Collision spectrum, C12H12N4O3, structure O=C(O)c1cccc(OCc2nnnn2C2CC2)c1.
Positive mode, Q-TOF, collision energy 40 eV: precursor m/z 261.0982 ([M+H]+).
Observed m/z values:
strong (>30%): 77.0379 [C6H5+] 79.0540 [C6H7+] 93.0300 95.0500 [C6H7O+] 121.0287 [C7H5O2+] 123.0435 [C7H7O2+] 151.0388 [C8H7O3+] 160.0408
